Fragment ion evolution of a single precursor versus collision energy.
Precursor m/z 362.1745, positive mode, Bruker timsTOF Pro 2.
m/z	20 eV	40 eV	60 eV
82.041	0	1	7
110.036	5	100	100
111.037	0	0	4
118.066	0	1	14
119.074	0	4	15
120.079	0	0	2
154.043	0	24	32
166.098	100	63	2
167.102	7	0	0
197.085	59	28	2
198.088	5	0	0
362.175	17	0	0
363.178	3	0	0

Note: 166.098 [C8H12N3O+] is the top peak at low CE, replaced by 110.036 [C4H4N3O+] once the energy is high.
Which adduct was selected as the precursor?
[M+H]+
Give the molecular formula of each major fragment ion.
197.085 C10H14ClN2+; 166.098 C8H12N3O+; 154.043 C8H9ClN+; 119.074 C8H9N+; 118.066 C8H8N+; 110.036 C4H4N3O+
Determine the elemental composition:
C18H24ClN5O
Suggested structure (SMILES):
CC(C)Cn1cc(NC(=O)N2CCN(c3ccccc3Cl)CC2)cn1
